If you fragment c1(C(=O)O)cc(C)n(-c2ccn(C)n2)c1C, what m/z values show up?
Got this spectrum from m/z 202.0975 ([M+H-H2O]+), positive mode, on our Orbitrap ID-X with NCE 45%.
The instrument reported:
mz: [65.0385, 67.0541, 79.0541, 92.0494, 106.0650, 107.0603, 108.0556, 122.0712, 130.0652, 131.0730, 132.0683, 133.0760, 147.0916, 158.0713, 159.0791, 202.0975]
intensity: [29, 27, 14, 14, 18, 66, 16, 24, 16, 14, 14, 79, 16, 15, 93, 100]
ann: [null, null, "C6H7+", "C6H6N+", "C7H8N+", null, null, null, null, null, null, null, null, "C9H8N3+", "C9H9N3+", "C11H12N3O+"]
